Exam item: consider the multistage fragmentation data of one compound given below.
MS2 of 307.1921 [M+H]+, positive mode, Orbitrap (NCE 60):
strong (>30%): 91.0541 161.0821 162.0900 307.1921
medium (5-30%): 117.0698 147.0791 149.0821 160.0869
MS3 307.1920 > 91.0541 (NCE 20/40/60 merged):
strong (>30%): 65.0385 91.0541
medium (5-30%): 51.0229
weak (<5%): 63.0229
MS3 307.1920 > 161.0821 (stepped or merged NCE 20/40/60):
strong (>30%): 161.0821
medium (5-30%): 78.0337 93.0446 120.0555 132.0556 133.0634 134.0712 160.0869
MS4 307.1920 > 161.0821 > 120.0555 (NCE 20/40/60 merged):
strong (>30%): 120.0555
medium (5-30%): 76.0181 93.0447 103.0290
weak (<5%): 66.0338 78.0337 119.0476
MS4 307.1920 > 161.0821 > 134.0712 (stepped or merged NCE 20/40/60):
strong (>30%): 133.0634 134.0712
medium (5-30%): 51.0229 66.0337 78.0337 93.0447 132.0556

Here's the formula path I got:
C19H23N4+ -(C12H16N4)-> C7H7+
C19H23N4+ -(C11H14)-> C8H9N4+ -(C2H3N)-> C6H6N3+
C19H23N4+ -(C11H14)-> C8H9N4+ -(CHN)-> C7H8N3+
{"formula": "C19H22N4", "smiles": "Cn1c(N2CCC(Cc3ccccc3)CC2)nc2cccnc21"}
